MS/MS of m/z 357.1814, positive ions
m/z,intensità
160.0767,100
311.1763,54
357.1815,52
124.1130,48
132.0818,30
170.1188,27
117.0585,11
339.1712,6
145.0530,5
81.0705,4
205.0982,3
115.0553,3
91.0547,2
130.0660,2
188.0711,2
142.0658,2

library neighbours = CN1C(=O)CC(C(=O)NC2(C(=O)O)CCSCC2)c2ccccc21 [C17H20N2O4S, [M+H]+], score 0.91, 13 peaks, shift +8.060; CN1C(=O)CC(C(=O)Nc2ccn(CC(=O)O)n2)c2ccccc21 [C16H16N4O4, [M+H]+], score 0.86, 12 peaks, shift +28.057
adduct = [M+H]+
formula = C20H24N2O4
neutral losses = CH2O2 (formic acid (or H2O + CO)) to 311.1763
diagnostic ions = 91.0547 = benzyl/tropylium
rdbe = 10
smiles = CN1C(=O)CC(C(=O)N2C(C(=O)O)CC3CCCCC32)c2ccccc21
instrument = Bruker timsTOF Pro 2
collision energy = stepped 20/40/60 eV
ccs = 179.9
